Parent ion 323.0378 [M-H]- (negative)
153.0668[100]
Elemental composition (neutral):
C13H13ClN4O2S
Structural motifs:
amide, pyridine, aryl chloride
Annotated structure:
O=C(COCC1CC1)Nc1nc(-c2ncccc2Cl)ns1
Which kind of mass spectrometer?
Bruker timsTOF Pro 2
CE:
40 eV
Collision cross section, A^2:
178.6
